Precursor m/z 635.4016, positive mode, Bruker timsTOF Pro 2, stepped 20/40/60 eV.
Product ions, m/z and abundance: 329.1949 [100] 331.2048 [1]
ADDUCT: [2M+Na]+
FORMULA: C16H26N4O2
FRAGMENTS: 329.1949 C16H26N4NaO2+
